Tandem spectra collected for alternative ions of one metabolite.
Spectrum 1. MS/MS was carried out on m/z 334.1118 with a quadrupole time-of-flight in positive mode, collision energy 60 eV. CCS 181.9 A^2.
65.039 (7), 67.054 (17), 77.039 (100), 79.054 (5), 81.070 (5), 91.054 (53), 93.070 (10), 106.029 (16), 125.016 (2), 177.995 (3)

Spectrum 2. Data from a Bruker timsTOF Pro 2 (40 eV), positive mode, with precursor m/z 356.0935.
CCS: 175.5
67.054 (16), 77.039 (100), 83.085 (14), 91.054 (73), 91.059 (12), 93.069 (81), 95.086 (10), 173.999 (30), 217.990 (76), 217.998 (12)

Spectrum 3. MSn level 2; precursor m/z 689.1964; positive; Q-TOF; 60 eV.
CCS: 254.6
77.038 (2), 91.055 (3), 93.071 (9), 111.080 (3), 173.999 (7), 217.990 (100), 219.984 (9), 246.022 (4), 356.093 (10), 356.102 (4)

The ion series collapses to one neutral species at 333.1045 from 334.1118 as [M+H]+; 333.1043 from 356.0935 as [M+Na]+; 333.1036 from 689.1964 as [2M+Na]+.
1. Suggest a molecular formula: C17H19NO4S
2. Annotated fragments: from the [M+Na]+ precursor, 217.990 C10H4NO3S+, 173.999 C7H5NNaOS+, 93.069 C7H9+, 91.054 C7H7+, 77.039 C6H5+
3. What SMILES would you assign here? CCOC1CC(OC(=O)c2csc(-c3ccco3)n2)C12CCC2
